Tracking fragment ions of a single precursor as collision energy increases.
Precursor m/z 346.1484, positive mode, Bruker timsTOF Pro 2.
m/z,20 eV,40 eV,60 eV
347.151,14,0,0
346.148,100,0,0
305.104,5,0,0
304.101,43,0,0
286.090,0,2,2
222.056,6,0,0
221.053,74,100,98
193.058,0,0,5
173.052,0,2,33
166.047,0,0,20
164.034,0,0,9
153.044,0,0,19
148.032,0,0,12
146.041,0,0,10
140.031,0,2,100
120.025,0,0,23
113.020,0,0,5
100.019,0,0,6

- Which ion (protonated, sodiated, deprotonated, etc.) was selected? [M+H]+
- Formula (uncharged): C17H17F2N5O
- Resolved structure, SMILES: Cc1cn(-c2c(F)cccc2F)nc1C(=O)Nc1cnn(C(C)C)c1
